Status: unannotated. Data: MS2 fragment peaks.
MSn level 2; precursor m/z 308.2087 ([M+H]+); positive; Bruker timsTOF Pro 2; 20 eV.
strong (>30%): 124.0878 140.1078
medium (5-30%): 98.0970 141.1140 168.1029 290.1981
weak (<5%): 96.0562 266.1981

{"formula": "C15H25N5O2", "rdbe": "6", "groups": "amide", "smiles": "CCn1nc(C)c(CNC(=O)C(CC2CCC2)NC(C)=O)n1"}
